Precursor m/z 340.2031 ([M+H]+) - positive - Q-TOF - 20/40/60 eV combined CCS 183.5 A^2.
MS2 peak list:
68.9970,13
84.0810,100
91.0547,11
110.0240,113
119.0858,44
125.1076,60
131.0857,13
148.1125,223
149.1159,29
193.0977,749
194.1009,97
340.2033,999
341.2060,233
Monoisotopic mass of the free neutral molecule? 339.1947
Main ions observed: 193.0977 C10H13N2O2+; 148.1125 C10H14N+; 125.1076 C7H13N2+; 119.0858 C9H11+
Looking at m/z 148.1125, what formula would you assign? C10H14N+
Precursor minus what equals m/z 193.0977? C10H13N
Write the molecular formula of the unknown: C20H25N3O2
Assigned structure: Cc1nc(C(C)(C)C)[nH]c(=O)c1C(=O)N1CCc2ccccc2CC1
